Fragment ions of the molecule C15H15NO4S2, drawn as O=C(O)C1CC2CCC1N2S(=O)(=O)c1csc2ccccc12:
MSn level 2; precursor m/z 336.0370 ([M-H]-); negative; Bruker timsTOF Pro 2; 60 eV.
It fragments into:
- w, below 5%: 172.024; 132.004 [C8H4S-]; 149.007; 163.024
- m, 5-30%: 147.027; 174.038; 146.020; 77.965 [NO2S-]; 142.066; 158.007; 147.015; 186.039; 94.066 [C6H8N-]; 173.032; 211.984 [C8H6NO2S2-]
- s, above 30% of base peak: 133.012 [C8H5S-]
Ion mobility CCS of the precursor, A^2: 183.6
